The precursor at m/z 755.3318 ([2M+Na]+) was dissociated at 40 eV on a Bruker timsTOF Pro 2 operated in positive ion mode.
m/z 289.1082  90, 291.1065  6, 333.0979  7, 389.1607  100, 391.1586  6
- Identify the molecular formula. C19H27ClN2O3
- Molecular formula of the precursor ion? C38H54Cl2N4NaO6+
